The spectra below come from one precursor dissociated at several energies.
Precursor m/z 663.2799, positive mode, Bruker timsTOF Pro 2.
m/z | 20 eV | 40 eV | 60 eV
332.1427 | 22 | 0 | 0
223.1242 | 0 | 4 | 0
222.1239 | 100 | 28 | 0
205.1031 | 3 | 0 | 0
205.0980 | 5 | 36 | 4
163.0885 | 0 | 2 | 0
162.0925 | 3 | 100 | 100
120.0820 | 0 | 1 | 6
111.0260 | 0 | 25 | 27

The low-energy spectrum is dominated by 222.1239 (C11H16N3O2+), the high-energy spectrum by 162.0925 (C10H12NO+).
1. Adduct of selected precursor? [2M+H]+
2. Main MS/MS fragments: 332.1427 C17H22N3O2S+; 222.1239 C11H16N3O2+; 205.0980 C11H13N2O2+; 162.0925 C10H12NO+; 111.0260 C6H7S+
3. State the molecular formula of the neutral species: C17H21N3O2S
4. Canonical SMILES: CC(=O)Nc1cccc(C(C)NC(=O)NC(C)c2cccs2)c1
